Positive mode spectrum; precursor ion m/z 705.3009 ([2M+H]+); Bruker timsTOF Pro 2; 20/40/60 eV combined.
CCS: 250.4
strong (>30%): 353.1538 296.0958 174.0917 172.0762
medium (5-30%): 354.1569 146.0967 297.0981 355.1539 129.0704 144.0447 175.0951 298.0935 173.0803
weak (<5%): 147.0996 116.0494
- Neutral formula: C17H24N2O4S
- Give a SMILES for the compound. COCCS(=O)(=O)N(Cc1ccc(C(=O)NC2CC2)cc1)C1CC1
